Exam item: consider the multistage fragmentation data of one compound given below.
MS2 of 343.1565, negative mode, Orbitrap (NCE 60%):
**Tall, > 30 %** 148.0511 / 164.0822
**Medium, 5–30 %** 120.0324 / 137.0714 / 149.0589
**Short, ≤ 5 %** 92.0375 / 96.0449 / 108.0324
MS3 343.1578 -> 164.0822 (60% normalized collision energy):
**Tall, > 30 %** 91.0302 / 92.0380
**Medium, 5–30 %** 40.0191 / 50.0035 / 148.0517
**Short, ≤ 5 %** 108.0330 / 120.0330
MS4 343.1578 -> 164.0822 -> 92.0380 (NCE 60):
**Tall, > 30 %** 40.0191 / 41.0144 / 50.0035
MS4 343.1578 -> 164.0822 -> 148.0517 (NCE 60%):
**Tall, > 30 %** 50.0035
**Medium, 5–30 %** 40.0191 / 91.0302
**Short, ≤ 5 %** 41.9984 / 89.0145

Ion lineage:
C18H20FN4O2- -(C10H10FNO)-> C8H10N3O- -(C3H6NO)-> C5H4N2-
C18H20FN4O2- -(C10H10FNO)-> C8H10N3O- -(CH4)-> C7H6N3O-
Question: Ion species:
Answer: [M-H]-
Question: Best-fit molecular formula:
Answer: C18H21FN4O2
Question: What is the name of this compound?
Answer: 6-({[(1R)-1-(4-fluoro-2-methylphenyl)ethyl]carbamoyl}amino)-N,N-dimethylpyridine-3-carboxamide
Question: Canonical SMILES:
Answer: Cc1cc(F)ccc1C(C)NC(=O)Nc1ccc(C(=O)N(C)C)cn1
